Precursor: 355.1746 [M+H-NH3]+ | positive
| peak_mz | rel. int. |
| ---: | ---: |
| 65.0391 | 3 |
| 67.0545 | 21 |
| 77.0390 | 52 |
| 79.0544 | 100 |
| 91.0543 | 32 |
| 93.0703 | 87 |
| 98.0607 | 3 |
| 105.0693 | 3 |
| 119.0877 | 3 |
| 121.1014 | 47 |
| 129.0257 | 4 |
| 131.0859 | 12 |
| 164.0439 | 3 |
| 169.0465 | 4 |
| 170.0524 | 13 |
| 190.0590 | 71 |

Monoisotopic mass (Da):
371.1933
Anyone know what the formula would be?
C17H24F3N5O
Output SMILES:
NC1C2CCCC1CC(C(=O)NCCNc1nccc(C(F)(F)F)n1)C2
Instrument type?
Bruker timsTOF Pro 2
Collision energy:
60 eV
Collision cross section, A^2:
185.7
